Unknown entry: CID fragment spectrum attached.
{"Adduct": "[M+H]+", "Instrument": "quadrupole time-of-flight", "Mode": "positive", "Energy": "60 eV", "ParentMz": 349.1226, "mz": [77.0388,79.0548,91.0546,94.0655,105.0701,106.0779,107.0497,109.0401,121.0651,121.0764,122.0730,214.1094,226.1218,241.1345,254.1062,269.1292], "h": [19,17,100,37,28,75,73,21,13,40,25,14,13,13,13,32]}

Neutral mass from [M+H]+: 349.1226 - 1.0073 = 348.1153 Da.
Elemental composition C17H20N2O4S (+2.7 ppm, RDBE 9), picked from 95 formulas within 10 ppm.
The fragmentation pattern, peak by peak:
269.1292 C16H17N2O2+, loss of CH4O2S
121.0764 C7H9N2+, loss of C10H12O4S
107.0497 C7H7O+, loss of C10H14N2O3S
106.0779 C8H10+, loss of C9H11N2O4S
91.0546 C7H7+, loss of C10H14N2O4S
Fragment-to-structure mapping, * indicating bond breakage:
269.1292 *C(C)C(=O)Nc1ccc(Oc2ccc(C)c(C)c2)nc1
106.0779 *c1ccc(C)c(C)c1
Correct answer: Cc1ccc(Oc2ccc(NC(=O)C(C)S(C)(=O)=O)cn2)cc1C with formula C17H20N2O4S
